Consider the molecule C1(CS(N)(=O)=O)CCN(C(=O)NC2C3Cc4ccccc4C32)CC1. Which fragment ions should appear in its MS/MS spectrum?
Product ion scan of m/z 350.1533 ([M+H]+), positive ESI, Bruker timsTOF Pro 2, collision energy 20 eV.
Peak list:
dominant [above 30% of base peak]: 205.0653 | intermediate [5-30%]: 350.1541 [C17H24N3O3S+] / 188.0379 [C7H10NO3S+] / 179.0855 / 124.0765 [C7H10NO+] | minor [below 5%]: 82.0658 [C5H8N+] / 162.0589 [C6H12NO2S+]
